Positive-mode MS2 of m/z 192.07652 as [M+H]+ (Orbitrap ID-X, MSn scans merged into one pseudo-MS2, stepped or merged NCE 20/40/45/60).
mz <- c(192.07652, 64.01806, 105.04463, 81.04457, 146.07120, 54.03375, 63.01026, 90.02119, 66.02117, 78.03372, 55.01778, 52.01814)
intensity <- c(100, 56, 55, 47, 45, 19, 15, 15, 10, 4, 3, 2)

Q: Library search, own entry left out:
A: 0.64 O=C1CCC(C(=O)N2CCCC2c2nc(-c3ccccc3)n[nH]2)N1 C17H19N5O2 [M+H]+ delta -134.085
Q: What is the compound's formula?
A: C9H9N3O2
Q: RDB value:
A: 7
Q: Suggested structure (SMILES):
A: Cc1cc(C(=O)O)n2nc(C)cc2n1
